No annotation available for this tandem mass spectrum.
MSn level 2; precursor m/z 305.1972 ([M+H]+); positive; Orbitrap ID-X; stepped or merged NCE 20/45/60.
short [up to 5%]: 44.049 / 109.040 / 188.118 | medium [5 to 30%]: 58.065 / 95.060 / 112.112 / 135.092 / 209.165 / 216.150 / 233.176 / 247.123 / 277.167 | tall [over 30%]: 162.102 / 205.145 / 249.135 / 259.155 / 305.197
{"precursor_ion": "C16H25N4O2+", "formula": "C16H24N4O2", "smiles": "CCOC(=O)NC1CCN(c2ncnc3c2CCCC3)CC1"}
